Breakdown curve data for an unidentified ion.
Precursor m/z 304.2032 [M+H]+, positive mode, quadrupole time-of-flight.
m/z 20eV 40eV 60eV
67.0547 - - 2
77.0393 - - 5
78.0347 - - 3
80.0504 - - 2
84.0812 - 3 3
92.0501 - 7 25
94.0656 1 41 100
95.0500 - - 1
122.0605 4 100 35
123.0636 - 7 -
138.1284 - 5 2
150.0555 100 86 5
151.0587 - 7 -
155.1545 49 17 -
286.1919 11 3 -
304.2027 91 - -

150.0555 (C8H8NO2+) rules the low-energy spectrum, and 94.0656 (C6H8N+) rules the high-energy one.
Question: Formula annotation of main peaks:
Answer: 286.1919 C17H24N3O+; 155.1545 C9H19N2+; 150.0555 C8H8NO2+; 122.0605 C7H8NO+; 94.0656 C6H8N+; 92.0501 C6H6N+
Question: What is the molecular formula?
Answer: C17H25N3O2
Question: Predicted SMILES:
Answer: Cc1ccn(CC(=O)N2CCCCC2C2CCNC2)c(=O)c1
